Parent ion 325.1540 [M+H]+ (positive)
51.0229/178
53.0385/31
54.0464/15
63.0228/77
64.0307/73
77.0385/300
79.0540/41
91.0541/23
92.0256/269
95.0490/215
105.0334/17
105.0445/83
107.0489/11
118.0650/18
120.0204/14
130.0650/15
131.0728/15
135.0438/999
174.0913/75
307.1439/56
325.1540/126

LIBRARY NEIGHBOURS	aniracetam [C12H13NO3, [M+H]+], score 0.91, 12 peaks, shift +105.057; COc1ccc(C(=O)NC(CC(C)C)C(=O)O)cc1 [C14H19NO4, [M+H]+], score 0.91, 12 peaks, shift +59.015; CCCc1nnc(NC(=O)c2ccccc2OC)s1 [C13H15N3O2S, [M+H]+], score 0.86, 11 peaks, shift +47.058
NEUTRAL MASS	324.1474
CANDIDATE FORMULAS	C13H21N6O2P (+1.1 ppm), C17H22F2N2S (-1.4 ppm), C19H20N2O3 (-2.1 ppm), C19H23ClF2 (+3.4 ppm), C14H23F3N2OS (-4.9 ppm); 22 CHNOPSFCl formulas within 5 ppm
FORMULA	C19H20N2O3
FRAGMENTS	135.0438 C8H7O2+; 92.0256 C6H4O+; 77.0385 C6H5+
GROUPS	amide; lactam; methoxy; benzene ring
SMILES	c1ccc(OC)c(C(=O)NC2CCN(c3ccc(C)cc3)C2=O)c1
INSTRUMENT	Orbitrap ID-X, MSn scans merged into one pseudo-MS2
COLLISION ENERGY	stepped or merged NCE 20/30/40/60
